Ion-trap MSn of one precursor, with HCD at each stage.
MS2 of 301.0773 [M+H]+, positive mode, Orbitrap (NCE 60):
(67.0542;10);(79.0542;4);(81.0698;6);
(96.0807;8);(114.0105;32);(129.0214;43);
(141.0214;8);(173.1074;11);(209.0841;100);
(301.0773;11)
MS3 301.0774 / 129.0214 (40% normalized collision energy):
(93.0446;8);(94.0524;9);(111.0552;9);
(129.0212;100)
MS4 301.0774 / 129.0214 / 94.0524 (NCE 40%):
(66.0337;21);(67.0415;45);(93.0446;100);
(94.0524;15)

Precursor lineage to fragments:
C13H18ClN2O2S+, minus C8H12O2S gives C5H6ClN2+, minus Cl gives C5H6N2+
{"formula": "C13H17ClN2O2S", "smiles": "c1cncc(Cl)c1N1CCCC2(CCS(=O)(=O)C2)C1", "name": "7-(3-chloropyridin-4-yl)-2lambda6-thia-7-azaspiro[4.5]decane-2,2-dione"}
